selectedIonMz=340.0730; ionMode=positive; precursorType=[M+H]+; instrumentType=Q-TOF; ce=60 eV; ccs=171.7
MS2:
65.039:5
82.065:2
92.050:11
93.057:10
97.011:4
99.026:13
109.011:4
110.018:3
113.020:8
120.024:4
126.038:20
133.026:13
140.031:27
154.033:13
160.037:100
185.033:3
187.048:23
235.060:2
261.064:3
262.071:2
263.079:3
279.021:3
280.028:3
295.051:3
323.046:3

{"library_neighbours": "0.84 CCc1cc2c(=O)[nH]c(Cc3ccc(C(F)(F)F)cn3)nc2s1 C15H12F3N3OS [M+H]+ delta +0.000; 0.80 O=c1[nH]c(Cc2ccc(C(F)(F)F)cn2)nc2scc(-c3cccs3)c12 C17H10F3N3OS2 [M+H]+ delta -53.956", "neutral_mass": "339.0653", "formula": "C15H12F3N3OS", "fragments": "160.037 C7H5F3N+; 93.057 C6H7N+; 92.050 C6H6N+", "smiles": "Cc1sc2nc(Cc3ccc(C(F)(F)F)cn3)[nH]c(=O)c2c1C"}
